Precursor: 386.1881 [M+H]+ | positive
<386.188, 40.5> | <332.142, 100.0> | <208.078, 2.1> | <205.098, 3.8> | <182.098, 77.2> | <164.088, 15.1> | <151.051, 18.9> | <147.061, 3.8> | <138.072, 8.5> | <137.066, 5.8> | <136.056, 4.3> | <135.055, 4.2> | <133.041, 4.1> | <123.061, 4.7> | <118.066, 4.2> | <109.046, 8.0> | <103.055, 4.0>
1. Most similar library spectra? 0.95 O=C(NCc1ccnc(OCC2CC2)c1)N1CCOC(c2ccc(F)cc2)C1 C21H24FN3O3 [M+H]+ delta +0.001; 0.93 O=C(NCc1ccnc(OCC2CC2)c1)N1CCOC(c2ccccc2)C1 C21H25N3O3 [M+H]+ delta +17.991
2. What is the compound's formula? C21H24FN3O3
3. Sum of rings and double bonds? 11
4. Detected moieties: urea; benzene ring; pyridine; morpholine; aryl fluoride
5. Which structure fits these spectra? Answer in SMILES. C(NC(=O)N1CCOC(c2ccccc2F)C1)c1ccnc(OCC2CC2)c1
6. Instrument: Bruker timsTOF Pro 2
7. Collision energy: 20/40/60 eV combined
8. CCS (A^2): 196.5
